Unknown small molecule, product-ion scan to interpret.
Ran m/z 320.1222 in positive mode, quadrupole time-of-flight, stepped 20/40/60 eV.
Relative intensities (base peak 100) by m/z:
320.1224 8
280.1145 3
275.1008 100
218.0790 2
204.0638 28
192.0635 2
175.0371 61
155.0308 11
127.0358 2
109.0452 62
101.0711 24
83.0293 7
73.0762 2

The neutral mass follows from [M+H]+ as 320.1222 - 1.0073 = 319.1149 Da.
Of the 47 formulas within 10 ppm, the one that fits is C13H16F3N3O3 (+1.7 ppm, RDBE 6).
Formulas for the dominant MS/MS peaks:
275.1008 C12H14F3N2O2+, loss of formamide (or NH3 + CO) (CH3NO)
204.0638 C9H9F3NO+, loss of C4H8N2O2
175.0371 C8H6F3O+, loss of C5H11N3O2
155.0308 C8H5F2O+, loss of C5H12FN3O2
101.0711 C4H9N2O+, loss of C9H8F3NO2
Substructure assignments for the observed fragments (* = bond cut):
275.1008 *CN(C)CC(=O)NCc1ccccc1OC(F)(F)F
175.0371 *Cc1ccccc1OC(F)(F)F
101.0711 *CN(C)CC(N)=O
Match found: C13H16F3N3O3 / CN(CC(N)=O)CC(=O)NCc1ccccc1OC(F)(F)F
